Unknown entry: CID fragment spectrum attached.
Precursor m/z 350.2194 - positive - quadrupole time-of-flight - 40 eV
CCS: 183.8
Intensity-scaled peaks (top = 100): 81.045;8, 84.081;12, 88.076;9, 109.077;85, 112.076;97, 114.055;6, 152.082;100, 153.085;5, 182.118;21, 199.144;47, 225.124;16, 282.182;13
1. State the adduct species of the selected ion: [M+H]+
2. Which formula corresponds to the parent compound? C17H27N5O3
3. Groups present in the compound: amide; urea; piperidine; morpholine; pyrazole
4. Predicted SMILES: O=C(NCCCn1cccn1)N1CCC(C(=O)N2CCOCC2)CC1
5. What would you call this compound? 4-(morpholine-4-carbonyl)-N-[3-(1H-pyrazol-1-yl)propyl]piperidine-1-carboxamide
